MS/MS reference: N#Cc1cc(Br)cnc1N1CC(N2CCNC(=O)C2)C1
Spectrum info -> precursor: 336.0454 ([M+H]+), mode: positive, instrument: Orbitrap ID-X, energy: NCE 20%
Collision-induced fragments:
97.076	36 = C5H9N2+
111.092	100 = C6H11N2+
113.071	25 = C5H9N2O+
139.087	24 = C7H11N2O+
235.982	28 = C9H7BrN3+
265.008	25 = C10H10BrN4+
308.050	67 = C12H15BrN5+
336.045	49 = C13H15BrN5O+
